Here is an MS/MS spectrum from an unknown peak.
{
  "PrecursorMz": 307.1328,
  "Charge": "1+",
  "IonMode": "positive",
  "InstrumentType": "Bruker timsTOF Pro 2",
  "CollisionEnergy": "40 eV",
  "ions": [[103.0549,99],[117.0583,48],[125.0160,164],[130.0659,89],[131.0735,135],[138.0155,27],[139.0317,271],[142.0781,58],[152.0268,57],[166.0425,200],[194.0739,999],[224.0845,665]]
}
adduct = [M+H]+
neutral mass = 306.1247
fragments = 224.0845 C12H15ClNO+, 194.0739 C11H13ClN+, 166.0425 C9H9ClN+, 139.0317 C8H8Cl+, 125.0160 C7H6Cl+
diagnostic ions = 125.0160 = chlorobenzyl
formula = C15H19ClN4O
groups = tertiary amine; benzene ring; morpholine; aryl chloride
smiles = CC1COC(c2cccc(Cl)c2)CN1Cc1ncnn1C
name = 2-(3-chlorophenyl)-5-methyl-4-[(1-methyl-1H-1,2,4-triazol-5-yl)methyl]morpholine
